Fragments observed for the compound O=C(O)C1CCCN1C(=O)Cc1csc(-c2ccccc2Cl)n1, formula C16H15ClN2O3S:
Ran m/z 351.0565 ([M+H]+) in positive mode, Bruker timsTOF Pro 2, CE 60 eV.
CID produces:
70.0660 27 C4H8N+
70.9956 32
102.0346 7
116.0714 6 C5H10NO2+
138.0116 100
180.9881 6
207.9991 51 C10H7ClNS+
CCS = 177.5
